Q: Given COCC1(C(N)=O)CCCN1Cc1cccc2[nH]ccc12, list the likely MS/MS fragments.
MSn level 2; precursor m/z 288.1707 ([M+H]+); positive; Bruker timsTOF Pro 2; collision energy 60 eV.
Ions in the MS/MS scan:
moz:77.0384 i:21
moz:82.0649 i:2
moz:102.0464 i:3
moz:103.0547 i:24
moz:114.0917 i:3
moz:128.0494 i:5
moz:130.0656 i:100
